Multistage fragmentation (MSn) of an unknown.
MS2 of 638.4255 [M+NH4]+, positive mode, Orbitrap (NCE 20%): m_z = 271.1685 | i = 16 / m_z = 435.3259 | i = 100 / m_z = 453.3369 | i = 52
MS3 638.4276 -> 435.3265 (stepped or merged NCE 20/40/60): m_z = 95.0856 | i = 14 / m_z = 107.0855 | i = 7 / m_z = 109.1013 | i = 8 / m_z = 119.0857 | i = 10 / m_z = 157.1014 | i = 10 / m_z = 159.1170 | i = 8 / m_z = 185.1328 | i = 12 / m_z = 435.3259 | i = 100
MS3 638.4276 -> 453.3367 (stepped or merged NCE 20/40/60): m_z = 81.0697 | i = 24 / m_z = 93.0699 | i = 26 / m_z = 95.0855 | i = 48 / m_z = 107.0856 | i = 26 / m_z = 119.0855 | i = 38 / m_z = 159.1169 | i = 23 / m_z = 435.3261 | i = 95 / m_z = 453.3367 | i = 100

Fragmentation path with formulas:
C35H60NO9+ -(C5H17NO7)-> C30H43O2+
C35H60NO9+ -(C5H15NO6)-> C30H45O3+
What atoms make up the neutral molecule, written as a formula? C35H56O9. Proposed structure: CC12C(O)CC34CC35CCC(OC3OCC(O)C(O)C3O)C(C)(C)C5CCC4C1(C)C(O)CC2C(C)CCC=C(C)C(=O)O. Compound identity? (24E)-12,15-Dihydroxy-3-(pentopyranosyloxy)-9,19-cyclolanost-24-en-26-oic acid.
